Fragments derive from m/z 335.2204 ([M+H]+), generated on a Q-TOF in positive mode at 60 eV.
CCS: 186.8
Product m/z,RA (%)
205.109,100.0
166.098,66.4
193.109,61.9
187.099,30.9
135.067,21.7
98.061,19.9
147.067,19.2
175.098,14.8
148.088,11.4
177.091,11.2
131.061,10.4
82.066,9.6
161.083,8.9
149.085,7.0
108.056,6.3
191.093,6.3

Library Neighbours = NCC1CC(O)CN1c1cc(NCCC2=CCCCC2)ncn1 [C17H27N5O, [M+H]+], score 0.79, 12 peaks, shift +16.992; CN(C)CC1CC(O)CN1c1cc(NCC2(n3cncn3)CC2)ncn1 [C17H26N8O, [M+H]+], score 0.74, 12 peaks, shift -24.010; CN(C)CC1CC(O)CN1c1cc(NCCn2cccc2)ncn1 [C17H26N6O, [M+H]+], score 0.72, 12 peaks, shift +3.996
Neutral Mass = 334.2117
Candidate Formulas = C14H31N4O3P (-0.8 ppm), C20H30O4 (-3.8 ppm), C16H26N6O2 (+4.2 ppm); 19 CHNOPSFCl formulas within 10 ppm
Formula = C16H26N6O2
Fragments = 205.109 C10H13N4O+, 193.109 C9H13N4O+, 166.098 C8H12N3O+
Smiles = CN(C)CC1CC(O)CN1c1cc(N2CC(CC(N)=O)C2)ncn1
